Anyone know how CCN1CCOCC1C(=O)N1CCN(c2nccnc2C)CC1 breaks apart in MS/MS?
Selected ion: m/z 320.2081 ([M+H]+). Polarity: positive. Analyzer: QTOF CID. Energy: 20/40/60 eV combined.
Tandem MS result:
MAJOR (above 30% of base peak): 114.0918 | MODERATE (5-30%): 320.2084	84.0812 | MINOR (below 5%): 86.0970
Collision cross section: 179.6
